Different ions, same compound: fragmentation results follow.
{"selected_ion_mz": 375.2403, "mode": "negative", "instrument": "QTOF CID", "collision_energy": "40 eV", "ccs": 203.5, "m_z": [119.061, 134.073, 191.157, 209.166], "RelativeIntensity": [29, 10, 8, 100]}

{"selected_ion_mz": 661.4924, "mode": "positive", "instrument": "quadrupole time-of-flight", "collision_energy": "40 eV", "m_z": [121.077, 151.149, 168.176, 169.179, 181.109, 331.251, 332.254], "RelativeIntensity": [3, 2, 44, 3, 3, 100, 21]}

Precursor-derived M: 330.2421 from 375.2403 as [M+HCOO]-, 330.2426 from 661.4924 as [2M+H]+.
Give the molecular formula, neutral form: C19H30N4O
Annotate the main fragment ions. from the [2M+H]+ precursor, 331.251 C19H31N4O+, 181.109 C8H13N4O+, 168.176 C11H22N+
Any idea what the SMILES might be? O=C(NC1CCC2(CCCCC2)CC1)NC1CCc2cn[nH]c2C1
What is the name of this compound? 1-{spiro[5.5]undecan-3-yl}-3-(4,5,6,7-tetrahydro-1H-indazol-6-yl)urea
